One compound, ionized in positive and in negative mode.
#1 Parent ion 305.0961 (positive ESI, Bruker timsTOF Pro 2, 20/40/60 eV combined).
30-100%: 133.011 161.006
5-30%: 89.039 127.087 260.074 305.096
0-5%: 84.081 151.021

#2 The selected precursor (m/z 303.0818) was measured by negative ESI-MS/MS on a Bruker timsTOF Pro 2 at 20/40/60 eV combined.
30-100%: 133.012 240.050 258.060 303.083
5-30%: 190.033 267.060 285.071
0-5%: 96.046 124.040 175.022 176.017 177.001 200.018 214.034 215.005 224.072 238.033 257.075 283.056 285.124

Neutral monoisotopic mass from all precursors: 304.0888 from 305.0961 as [M+H]+; 304.0891 from 303.0818 as [M-H]-.
1. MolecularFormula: C15H16N2O3S
2. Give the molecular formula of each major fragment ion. from the [M+H]+ precursor, 260.074 C14H14NO2S+, 161.006 C9H5OS+, 133.011 C8H5S+, 127.087 C6H11N2O+
3. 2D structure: NC(=O)C1(O)CCCN(C(=O)c2cccc3ccsc23)C1
